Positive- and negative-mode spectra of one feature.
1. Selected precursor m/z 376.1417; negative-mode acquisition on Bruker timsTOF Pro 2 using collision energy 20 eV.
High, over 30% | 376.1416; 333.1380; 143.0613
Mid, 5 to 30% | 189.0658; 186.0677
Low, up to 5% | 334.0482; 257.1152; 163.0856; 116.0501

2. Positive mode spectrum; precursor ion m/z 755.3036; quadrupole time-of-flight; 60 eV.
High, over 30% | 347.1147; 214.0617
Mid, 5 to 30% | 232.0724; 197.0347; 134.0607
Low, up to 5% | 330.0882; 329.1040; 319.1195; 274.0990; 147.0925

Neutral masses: 377.1490 from 376.1417 as [M-H]-; 377.1482 from 755.3036 as [2M+H]+.
- Write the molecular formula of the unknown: C20H19N5O3
- For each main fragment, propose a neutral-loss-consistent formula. from the [2M+H]+ precursor, 347.1147 C19H15N4O3+, 214.0617 C11H8N3O2+, 197.0347 C11H5N2O2+, 134.0607 C8H8NO+
- Structure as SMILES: CNC(=O)c1ccc(C)c(NC(=O)c2cc(C(N)=O)n(-c3ccccc3)n2)c1
